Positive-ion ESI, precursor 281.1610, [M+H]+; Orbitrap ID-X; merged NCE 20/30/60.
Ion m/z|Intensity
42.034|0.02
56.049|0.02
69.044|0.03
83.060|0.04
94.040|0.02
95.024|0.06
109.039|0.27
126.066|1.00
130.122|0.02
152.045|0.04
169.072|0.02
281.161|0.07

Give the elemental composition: C13H20N4O3. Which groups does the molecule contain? methoxy, urea, pyrimidine. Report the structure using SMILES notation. COc1nccc(NC(=O)NC2CCOC(C)(C)C2)n1.
